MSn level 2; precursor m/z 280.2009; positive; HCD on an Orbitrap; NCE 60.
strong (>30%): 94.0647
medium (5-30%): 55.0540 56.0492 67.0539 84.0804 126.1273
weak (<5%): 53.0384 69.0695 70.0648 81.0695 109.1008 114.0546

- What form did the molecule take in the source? [M+H]+
- Molecular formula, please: C15H25N3O2
- Annotate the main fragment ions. 126.1273 C8H16N+, 109.1008 C8H13+, 94.0647 C6H8N+, 84.0804 C5H10N+, 69.0695 C5H9+, 67.0539 C5H7+, 56.0492 C3H6N+, 55.0540 C4H7+
- Detected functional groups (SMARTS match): alcohol; urea; piperidine
- What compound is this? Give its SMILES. CCC1(CO)CCN(C(=O)NCc2cccn2C)CC1
